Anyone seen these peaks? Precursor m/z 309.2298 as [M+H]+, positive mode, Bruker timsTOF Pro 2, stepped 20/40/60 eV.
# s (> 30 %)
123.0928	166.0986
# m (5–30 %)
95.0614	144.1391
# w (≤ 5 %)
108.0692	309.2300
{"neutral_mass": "308.2212", "fragments": "166.0986 C8H12N3O+; 144.1391 C8H18NO+; 123.0928 C7H11N2+; 95.0614 C5H7N2+", "formula": "C16H28N4O2", "groups": "urea, imidazole", "smiles": "CCn1ccnc1C(C)NC(=O)N1CCCOC(C(C)C)C1"}
